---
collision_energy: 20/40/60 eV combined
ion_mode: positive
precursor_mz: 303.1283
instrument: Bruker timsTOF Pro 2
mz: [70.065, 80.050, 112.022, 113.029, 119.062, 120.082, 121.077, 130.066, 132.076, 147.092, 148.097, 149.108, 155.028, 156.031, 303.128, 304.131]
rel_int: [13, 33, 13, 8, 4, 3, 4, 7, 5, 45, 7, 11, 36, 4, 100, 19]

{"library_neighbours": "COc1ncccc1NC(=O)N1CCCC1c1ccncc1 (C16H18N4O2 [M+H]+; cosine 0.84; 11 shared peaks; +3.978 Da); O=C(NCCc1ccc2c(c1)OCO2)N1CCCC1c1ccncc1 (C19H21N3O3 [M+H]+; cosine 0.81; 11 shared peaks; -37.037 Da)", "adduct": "[M+H]+", "neutral_mass": "302.1201", "candidate_formulas": "C12H25ClFO3P (-1.2 ppm), C15H18N4OS (+3.0 ppm), C14H20ClFN2O2 (+4.3 ppm), C13H20FN2O3P (+4.9 ppm); 39 CHNOPSFCl formulas within 10 ppm", "formula": "C15H18N4OS", "precursor_ion": "C15H19N4OS+", "fragments": "155.028 C6H7N2OS+; 149.108 C9H13N2+; 147.092 C9H11N2+; 130.066 C9H8N+; 113.029 C5H7NS+; 112.022 C5H6NS+; 80.050 C5H6N+; 70.065 C4H8N+", "groups": "urea, pyridine, pyrrolidine, thiazole", "smiles": "Cc1ncc(CNC(=O)N2CCCC2c2ccncc2)s1", "name": "N-[(2-methyl-1,3-thiazol-5-yl)methyl]-2-(pyridin-4-yl)pyrrolidine-1-carboxamide"}
